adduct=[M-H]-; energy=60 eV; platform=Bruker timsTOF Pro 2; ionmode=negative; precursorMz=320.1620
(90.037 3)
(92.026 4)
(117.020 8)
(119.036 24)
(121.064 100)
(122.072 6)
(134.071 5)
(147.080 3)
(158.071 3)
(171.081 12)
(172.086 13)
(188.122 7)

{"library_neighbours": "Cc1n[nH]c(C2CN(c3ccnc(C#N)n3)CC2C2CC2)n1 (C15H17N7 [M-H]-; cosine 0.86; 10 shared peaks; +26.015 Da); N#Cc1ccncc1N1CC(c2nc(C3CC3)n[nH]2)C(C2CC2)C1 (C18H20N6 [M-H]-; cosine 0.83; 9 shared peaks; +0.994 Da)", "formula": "C17H19N7", "precursor_ion": "C17H18N7-", "fragments": "172.086 C10H10N3-; 121.064 C6H7N3-; 119.036 C5H3N4-", "groups": "nitrile, pyrrolidine", "smiles": "N#Cc1nccnc1N1CC(c2nc(C3CC3)n[nH]2)C(C2CC2)C1"}
